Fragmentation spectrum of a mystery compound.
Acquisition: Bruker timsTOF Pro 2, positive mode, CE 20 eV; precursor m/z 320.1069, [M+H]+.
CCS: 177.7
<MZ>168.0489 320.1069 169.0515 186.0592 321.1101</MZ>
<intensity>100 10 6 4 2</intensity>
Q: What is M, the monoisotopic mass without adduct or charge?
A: 319.0991
Q: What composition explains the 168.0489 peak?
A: C8H10NOS+
Q: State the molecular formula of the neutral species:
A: C15H17N3O3S
Q: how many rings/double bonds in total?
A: 9
Q: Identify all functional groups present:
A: amide; nitro; benzene ring; thiazole
Q: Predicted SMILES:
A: CC(C)Cc1nc(C(=O)N(C)c2ccc([N+](=O)[O-])cc2)cs1
Q: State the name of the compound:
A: N-methyl-2-(2-methylpropyl)-N-(4-nitrophenyl)-1,3-thiazole-4-carboxamide
